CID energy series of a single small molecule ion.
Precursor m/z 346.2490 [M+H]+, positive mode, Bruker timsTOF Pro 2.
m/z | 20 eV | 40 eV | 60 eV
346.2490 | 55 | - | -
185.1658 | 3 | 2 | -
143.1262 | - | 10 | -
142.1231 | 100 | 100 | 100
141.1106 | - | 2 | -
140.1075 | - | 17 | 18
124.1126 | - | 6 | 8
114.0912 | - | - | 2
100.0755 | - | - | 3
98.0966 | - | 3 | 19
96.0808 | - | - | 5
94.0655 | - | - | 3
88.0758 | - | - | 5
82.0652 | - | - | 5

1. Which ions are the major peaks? 142.1231 C8H16NO+, 140.1075 C8H14NO+, 98.0966 C6H12N+
2. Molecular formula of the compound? C20H31N3O2
3. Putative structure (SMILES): CC(NCC1CCN(CCO)CC1)C(=O)N1CCc2ccccc2C1
